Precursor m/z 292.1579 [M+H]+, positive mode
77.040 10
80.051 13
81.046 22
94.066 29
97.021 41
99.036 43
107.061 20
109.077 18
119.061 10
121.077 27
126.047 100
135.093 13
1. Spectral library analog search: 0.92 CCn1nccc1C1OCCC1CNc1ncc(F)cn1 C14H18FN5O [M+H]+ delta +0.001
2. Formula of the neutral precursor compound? C14H18FN5O
3. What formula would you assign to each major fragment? 126.047 C5H5FN3+, 99.036 C4H4FN2+, 97.021 C4H2FN2+
4. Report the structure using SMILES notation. CCn1cc(C2OCCC2CNc2ncc(F)cn2)cn1
5. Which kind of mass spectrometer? Bruker timsTOF Pro 2
6. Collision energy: 60 eV
7. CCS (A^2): 165.3
